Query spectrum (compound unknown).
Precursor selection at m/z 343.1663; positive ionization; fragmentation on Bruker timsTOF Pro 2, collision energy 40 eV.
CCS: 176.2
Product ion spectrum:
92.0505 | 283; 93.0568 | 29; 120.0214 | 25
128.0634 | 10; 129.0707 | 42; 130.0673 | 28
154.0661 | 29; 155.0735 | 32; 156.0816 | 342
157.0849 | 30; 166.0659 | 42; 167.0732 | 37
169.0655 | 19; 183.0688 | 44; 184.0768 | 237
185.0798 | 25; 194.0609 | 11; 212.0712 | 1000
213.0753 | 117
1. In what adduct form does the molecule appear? [M+H]+
2. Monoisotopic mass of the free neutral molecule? 342.1580
3. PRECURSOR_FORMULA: C19H23N2O4+
4. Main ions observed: 212.0712 C13H10NO2+, 184.0768 C12H10NO+, 183.0688 C12H9NO+, 156.0816 C11H10N+, 92.0505 C6H6N+
5. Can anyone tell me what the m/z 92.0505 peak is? C6H6N+
6. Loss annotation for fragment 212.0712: C6H13NO2
7. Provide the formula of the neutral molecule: C19H22N2O4
8. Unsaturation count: 10
9. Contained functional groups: ester; amide; methoxy; benzene ring; pyridine
10. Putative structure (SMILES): CCC(C)(NC(=O)c1cccc(OCc2cccnc2)c1)C(=O)OC
11. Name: methyl 2-methyl-2-({3-[(pyridin-3-yl)methoxy]phenyl}formamido)butanoate
